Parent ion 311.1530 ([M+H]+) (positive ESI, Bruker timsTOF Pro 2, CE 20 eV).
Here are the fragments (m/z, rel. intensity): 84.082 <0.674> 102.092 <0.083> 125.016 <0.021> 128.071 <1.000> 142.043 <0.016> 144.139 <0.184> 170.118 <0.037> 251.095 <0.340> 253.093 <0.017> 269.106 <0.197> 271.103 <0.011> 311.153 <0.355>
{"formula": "C16H23ClN2O2", "groups": "urea, benzene ring, piperidine, aryl chloride", "smiles": "CC(C)OC1CCCN(C(=O)NCc2ccccc2Cl)C1"}
